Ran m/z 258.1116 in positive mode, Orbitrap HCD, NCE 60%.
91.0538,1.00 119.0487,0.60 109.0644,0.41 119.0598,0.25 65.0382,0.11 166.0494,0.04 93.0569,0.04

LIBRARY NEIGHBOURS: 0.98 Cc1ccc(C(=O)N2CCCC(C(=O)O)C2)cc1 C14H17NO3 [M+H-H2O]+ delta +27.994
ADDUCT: [M+H]+
NEUTRAL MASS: 257.1052
CANDIDATE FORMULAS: C13H17F2NS (-2.5 ppm), C15H15NO3 (-3.4 ppm), C6H17FN5O3P (-3.8 ppm), C8H20FN3OS2 (+4.4 ppm); 10 CHNOPSFCl formulas within 5 ppm
FORMULA: C15H15NO3
FRAGMENTS: 166.0494 C8H8NO3+, 119.0487 C8H7O+, 93.0569 C6H7N+, 91.0538 C7H7+, 65.0382 C5H5+
SMILES: Cc1ccc(C(=O)c2ccc(CC(=O)O)n2C)cc1
NAME: tolmetin
